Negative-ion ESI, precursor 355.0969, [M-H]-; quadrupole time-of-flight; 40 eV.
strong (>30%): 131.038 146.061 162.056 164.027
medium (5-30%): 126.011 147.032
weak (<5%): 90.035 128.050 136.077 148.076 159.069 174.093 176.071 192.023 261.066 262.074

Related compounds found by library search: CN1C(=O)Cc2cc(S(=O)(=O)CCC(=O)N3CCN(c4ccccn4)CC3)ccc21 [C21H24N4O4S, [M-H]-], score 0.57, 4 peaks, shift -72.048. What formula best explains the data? C18H17ClN4O2. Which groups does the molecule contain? amide, phenol, benzene ring, aryl chloride. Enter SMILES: CCc1ccc(O)c(NC(=O)c2nnn(-c3ccccc3Cl)c2C)c1. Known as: 1-(2-chlorophenyl)-N-(5-ethyl-2-hydroxyphenyl)-5-methyl-1H-1,2,3-triazole-4-carboxamide.
